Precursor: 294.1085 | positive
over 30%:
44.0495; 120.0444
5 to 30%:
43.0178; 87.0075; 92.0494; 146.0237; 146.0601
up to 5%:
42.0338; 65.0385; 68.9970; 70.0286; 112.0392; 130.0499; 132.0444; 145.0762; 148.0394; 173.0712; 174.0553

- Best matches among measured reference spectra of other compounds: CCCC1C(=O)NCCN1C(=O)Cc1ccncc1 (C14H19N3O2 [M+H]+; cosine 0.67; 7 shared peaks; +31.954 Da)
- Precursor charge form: [M+H]+
- Exact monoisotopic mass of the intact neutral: 293.1012
- Which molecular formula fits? C13H15N3O5
- Assign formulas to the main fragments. 148.0394 C8H6NO2+; 146.0601 C9H8NO+; 146.0237 C8H4NO2+; 120.0444 C7H6NO+; 92.0494 C6H6N+; 87.0075 C3H3O3+; 44.0495 C2H6N+; 43.0178 C2H3O+
- Compound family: Benzenoids / Benzene and substituted derivatives
- Assigned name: 3-[[1-(2-carbamoylanilino)-1-oxopropan-2-yl]amino]-3-oxopropanoic acid
- Please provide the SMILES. CC(NC(=O)CC(=O)O)C(=O)Nc1ccccc1C(N)=O
- Occurrence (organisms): Penicillium chrysogenum
- Instrument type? Orbitrap ID-X
- CE: 60% (normalized)
